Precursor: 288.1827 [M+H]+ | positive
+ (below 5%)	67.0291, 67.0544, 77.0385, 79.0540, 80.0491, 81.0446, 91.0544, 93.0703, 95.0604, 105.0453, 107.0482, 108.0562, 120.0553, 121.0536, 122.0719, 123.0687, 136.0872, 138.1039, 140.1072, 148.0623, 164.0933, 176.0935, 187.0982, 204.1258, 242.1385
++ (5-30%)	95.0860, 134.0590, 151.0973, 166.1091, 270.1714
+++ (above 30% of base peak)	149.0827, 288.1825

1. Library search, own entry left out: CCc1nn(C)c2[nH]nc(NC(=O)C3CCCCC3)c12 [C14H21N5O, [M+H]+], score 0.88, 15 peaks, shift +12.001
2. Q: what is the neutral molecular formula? C15H21N5O
3. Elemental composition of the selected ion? C15H22N5O+
4. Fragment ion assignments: 270.1714 C15H20N5+, 176.0935 C8H10N5+, 166.1091 C7H12N5+, 151.0973 C7H11N4+, 149.0827 C7H9N4+, 140.1072 C8H14NO+, 95.0860 C7H11+
5. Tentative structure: CCc1nn(C)c2[nH]nc(NC(=O)C3CC4CCC3C4)c12
6. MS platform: Bruker timsTOF Pro 2
7. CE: 20/40/60 eV combined
8. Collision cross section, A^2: 174.2
